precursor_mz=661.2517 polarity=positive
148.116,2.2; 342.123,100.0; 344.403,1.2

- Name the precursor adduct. [2M+Na]+
- What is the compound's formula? C19H17N3O2
- Instrument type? Bruker timsTOF Pro 2
- Collision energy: stepped 20/40/60 eV
- CCS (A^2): 258.4
